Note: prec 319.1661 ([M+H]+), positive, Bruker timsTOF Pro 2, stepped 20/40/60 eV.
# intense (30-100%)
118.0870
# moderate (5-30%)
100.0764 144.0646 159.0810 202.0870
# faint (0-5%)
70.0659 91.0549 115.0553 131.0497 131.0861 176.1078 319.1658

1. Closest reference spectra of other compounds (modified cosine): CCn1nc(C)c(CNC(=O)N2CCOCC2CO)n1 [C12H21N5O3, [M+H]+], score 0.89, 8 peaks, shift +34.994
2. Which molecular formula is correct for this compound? C17H22N2O4
3. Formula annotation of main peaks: 202.0870 C12H12NO2+, 159.0810 C11H11O+, 144.0646 C6H10NO3+, 118.0870 C5H12NO2+, 100.0764 C5H10NO+
4. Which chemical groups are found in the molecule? alcohol; urea; benzene ring; morpholine; furan
5. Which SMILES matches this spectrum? Cc1oc2ccccc2c1CCNC(=O)N1CCOCC1CO
